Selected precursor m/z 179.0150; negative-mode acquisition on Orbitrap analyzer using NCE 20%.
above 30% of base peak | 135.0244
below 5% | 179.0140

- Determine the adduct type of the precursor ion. [M-H]-
- Possible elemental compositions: C9H5FO3 (0.0 ppm), C5H4N6S (+2.6 ppm), C4H6ClFN4O (+4.8 ppm); 5 CHNOPSFCl formulas within 5 ppm
- Candidate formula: C9H5FO3
- In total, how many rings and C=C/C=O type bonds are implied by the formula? 7
- Which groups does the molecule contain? carboxylic acid; benzene ring; furan; aryl fluoride
- Proposed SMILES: O=C(O)c1cc2cccc(F)c2o1
